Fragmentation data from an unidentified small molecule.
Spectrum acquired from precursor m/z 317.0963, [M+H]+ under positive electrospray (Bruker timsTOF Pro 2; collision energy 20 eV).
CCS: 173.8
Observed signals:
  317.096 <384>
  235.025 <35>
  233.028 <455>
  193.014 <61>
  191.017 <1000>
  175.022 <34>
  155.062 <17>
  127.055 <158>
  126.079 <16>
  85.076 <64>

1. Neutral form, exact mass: 316.0882
2. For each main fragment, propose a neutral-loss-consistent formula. 191.017 C10H7O2S+, 127.055 C10H7+, 85.076 C4H9N2+
3. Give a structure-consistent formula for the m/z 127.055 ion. C10H7+
4. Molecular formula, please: C16H16N2O3S
5. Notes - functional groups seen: sulfone; benzene ring
6. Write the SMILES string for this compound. CC(C)c1noc(CS(=O)(=O)c2ccc3ccccc3c2)n1
